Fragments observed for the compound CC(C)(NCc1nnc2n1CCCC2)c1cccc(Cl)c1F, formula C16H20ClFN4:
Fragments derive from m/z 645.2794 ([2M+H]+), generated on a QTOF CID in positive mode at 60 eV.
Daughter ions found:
82.040:36[C3H4N3+] 124.088:556[C6H10N3+] 136.088:335[C7H10N3+] 153.114:999[C7H13N4+] 171.038:104[C9H9ClF+] 323.144:315[C16H21ClFN4+]
